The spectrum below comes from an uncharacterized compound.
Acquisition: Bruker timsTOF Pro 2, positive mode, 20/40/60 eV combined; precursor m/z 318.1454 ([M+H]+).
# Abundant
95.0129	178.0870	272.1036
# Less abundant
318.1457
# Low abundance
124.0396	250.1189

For [M+H]+ the neutral molecule weighs 318.1454 - 1.0073 = 317.1381.
Filtering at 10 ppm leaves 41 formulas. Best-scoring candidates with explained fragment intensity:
C9H19N9O2S -0.4 ppm, 100%
C16H19N3O4 +1.8 ppm, 100%
C14H24NO5P -3.4 ppm, 100%
Rather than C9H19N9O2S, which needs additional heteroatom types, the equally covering C16H19N3O4 is selected (+1.8 ppm, RDBE 9).
Peak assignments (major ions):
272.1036 C14H14N3O3+, loss of ethanol (C2H6O)
178.0870 C10H12NO2+, loss of C6H8N2O2
124.0396 C6H6NO2+, loss of C10H14N2O2
95.0129 C5H3O2+, loss of C11H17N3O2
Fragment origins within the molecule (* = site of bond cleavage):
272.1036 *C(=O)c1cnn(C2CCCN(C(=O)c3ccco3)C2)c1
178.0870 *C1CCCN(C(=O)c2ccco2)C1
95.0129 *C(=O)c1ccco1
Candidate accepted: c1coc(C(=O)N2CCCC(n3cc(C(=O)OCC)cn3)C2)c1, C16H19N3O4.
